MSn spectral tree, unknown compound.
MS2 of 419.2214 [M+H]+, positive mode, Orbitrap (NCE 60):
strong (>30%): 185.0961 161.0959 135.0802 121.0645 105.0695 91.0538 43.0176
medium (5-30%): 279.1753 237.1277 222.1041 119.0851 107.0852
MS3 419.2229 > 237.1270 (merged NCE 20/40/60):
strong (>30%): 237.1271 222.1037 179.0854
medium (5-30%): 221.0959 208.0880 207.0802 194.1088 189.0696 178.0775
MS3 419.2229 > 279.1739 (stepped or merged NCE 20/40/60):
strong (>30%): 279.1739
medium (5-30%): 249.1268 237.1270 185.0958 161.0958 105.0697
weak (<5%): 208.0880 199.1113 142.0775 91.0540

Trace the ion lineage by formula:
C24H32FO5+ -(C7H15FO4)-> C17H17O+
Formula: C24H31FO5
Smiles: CC(=O)OC1(C(C)=O)CCC2C3CC(C)C4=CC(=O)C=CC4(C)C3(F)C(O)CC21C
Name: Fluorometholone acetate
